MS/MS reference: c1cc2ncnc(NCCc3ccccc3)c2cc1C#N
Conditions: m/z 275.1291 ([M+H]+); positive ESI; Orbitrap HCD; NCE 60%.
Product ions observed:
MZ 77.0384 INT 4 "C6H5+", MZ 79.0540 INT 23 "C6H7+", MZ 95.0489 INT 7, MZ 103.0541 INT 16 "C8H7+", MZ 105.0697 INT 100 "C8H9+", MZ 154.0400 INT 2 "C9H4N3+", MZ 171.0668 INT 6 "C9H7N4+", MZ 183.0670 INT 3 "C10H7N4+"
